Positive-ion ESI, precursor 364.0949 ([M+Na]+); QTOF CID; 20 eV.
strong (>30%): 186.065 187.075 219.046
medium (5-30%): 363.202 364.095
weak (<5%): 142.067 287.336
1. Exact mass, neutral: 341.1059
2. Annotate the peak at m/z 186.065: C8H9N3NaO+
3. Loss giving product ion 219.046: C7H8NNaO
4. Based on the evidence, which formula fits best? C15H15N7OS
5. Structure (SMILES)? Cn1cc(N2CCC(Sc3nnnn3-c3ccccc3)C2=O)cn1
